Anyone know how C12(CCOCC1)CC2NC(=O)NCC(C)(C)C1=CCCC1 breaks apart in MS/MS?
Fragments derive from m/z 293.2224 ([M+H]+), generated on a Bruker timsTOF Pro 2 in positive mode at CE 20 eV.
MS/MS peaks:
111.081 10
128.107 27
183.113 82
293.223 100
